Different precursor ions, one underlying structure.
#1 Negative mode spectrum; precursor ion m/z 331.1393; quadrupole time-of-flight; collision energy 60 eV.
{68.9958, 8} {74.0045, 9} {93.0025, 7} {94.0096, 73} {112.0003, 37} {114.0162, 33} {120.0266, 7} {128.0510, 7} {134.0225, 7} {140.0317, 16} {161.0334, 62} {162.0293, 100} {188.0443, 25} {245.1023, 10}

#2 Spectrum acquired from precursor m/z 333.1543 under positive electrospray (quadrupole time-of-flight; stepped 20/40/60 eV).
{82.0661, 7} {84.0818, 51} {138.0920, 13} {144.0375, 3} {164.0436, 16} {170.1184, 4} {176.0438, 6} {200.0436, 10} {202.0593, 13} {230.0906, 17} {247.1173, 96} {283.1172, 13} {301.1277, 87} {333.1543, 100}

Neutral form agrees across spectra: 332.1466 from 331.1393 as [M-H]-; 332.1470 from 333.1543 as [M+H]+.
formula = C14H19F3N4O2
fragments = from the [M+H]+ precursor, 301.1277 C13H16F3N4O+; 247.1173 C10H14F3N4+; 230.0906 C10H11F3N3+; 164.0436 C5H5F3N3+; 84.0818 C5H10N+
smiles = COCCC(=O)N1CCC(Nc2ccc(C(F)(F)F)nn2)CC1
